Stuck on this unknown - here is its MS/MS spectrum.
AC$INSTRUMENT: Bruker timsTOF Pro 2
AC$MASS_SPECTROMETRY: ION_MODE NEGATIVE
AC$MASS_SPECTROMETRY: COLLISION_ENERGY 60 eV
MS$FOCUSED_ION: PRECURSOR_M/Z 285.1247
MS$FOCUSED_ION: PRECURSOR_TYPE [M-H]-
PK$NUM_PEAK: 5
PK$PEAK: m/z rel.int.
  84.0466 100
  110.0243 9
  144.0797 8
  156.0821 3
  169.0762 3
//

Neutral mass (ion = [M-H]-): 285.1247 + 1.0073 = 286.1320 Da.
We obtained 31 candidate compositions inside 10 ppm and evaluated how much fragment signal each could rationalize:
C16H18N2O3 +0.8 ppm, 100%
C10H19N6O2P +4.4 ppm, 100%
C9H15FN8O2 +6.2 ppm, 100%
Tie-break: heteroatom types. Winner C16H18N2O3 (+0.8 ppm, RDBE 9); runner-up C10H19N6O2P needs more element kinds.
MS2 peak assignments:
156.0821 C11H10N-, loss of C5H7NO3
110.0243 C5H4NO2-, loss of C11H13NO
84.0466 C4H6NO-, loss of C12H11NO2
Portions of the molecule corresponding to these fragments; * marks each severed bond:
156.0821 *CCc1c[nH]c2cc(C)ccc12
110.0243 *NC(=O)C1CC1C(*)=O
84.0466 *NC(=O)C1CC1*
This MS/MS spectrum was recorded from Cc1ccc2c(CCNC(=O)C3CC3C(=O)O)c[nH]c2c1, which has the formula C16H18N2O3.
